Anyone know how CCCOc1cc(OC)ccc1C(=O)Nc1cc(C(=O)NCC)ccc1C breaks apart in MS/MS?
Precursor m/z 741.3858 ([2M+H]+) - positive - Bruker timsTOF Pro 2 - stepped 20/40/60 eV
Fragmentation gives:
151.039 7
165.091 3
179.118 3
193.087 24
284.093 6
326.140 37
329.150 3
371.198 100
